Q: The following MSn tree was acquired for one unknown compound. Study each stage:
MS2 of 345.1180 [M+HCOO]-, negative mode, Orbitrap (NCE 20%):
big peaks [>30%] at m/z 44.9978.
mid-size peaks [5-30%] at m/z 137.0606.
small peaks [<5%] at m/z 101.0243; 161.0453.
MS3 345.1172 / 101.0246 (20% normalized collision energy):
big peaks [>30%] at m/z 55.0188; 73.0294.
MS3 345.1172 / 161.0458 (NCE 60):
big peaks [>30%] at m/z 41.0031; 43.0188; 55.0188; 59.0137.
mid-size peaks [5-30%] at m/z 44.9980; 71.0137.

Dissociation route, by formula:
C15H21O9-, minus C11H16O6 gives C4H5O3-
C15H21O9-, minus C9H12O4 gives C6H9O5-
1. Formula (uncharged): C14H20O7
2. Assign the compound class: Organooxygen compounds / Carbohydrates and carbohydrate conjugates
3. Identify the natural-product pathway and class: Shikimates and Phenylpropanoids; Phenylethanoids (C6-C2); Phenylethanoids
4. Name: Icariside D2
5. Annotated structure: OCCc1ccc(OC2OC(CO)C(O)C(O)C2O)cc1
6. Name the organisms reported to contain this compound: Rhodiola crenulata
